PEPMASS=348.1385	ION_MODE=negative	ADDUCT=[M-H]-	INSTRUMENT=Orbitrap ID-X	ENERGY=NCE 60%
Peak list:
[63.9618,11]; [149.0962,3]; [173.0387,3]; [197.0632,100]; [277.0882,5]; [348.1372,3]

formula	C17H23N3O3S
fragments	63.9618 O2S-
groups	sulfonamide; benzene ring; pyrazole
smiles	c1(S(=O)(=O)Nc2cnn(C3CCOC3)c2)ccc(C(C)(C)C)cc1
